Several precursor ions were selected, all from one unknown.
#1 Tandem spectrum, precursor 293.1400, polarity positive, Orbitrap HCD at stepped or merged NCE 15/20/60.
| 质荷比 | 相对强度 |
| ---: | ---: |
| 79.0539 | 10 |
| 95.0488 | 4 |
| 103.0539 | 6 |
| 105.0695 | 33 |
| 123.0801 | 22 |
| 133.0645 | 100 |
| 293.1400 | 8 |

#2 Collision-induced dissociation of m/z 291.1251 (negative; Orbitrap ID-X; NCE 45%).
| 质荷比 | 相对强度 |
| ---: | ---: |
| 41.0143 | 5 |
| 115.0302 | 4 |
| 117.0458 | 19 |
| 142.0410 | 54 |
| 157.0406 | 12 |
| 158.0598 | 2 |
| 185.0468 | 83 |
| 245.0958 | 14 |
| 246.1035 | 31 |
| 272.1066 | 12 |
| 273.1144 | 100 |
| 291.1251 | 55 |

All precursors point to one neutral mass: 292.1327 from 293.1400 as [M+H]+; 292.1324 from 291.1251 as [M-H]-.
FORMULA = C17H16N4O
FRAGMENTS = from the [M+H]+ precursor, 133.0645 C9H9O+; 105.0695 C8H9+; 103.0539 C8H7+; 79.0539 C6H7+
SMILES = Cc1cc(C)cc(C(=O)Nc2ccccc2-c2ncn[nH]2)c1
